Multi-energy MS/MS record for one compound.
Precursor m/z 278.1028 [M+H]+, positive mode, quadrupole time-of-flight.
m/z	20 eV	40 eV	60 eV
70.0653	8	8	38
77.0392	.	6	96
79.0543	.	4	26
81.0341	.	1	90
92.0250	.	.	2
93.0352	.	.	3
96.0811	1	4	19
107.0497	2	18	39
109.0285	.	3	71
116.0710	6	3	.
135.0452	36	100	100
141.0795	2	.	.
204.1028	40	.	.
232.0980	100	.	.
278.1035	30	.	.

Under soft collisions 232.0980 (C13H14NO3+) leads; under hard collisions 135.0452 (C8H7O2+) leads.
fragments: 232.0980 C13H14NO3+, 204.1028 C12H14NO2+, 135.0452 C8H7O2+, 109.0285 C6H5O2+, 107.0497 C7H7O+, 96.0811 C6H10N+, 81.0341 C5H5O+, 79.0543 C6H7+
formula: C14H15NO5
smiles: C1CCC(C(=O)O)N1C(=O)C1COc2ccccc2O1
